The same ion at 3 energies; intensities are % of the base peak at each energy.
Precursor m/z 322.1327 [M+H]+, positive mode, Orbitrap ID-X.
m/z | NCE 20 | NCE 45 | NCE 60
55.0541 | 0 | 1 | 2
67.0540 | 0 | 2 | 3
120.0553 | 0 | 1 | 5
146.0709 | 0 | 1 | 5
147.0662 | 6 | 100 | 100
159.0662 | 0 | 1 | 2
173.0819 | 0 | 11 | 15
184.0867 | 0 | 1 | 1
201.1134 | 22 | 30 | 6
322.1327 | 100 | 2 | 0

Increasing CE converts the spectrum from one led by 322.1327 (C14H20N5O2S+) to one led by 147.0662 (C7H7N4+).
{"fragments": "201.1134 C11H13N4+, 173.0819 C9H9N4+, 147.0662 C7H7N4+", "formula": "C14H19N5O2S", "smiles": "O=S(=O)(NC1CCN(c2nccn3nccc23)CC1)C1CC1"}
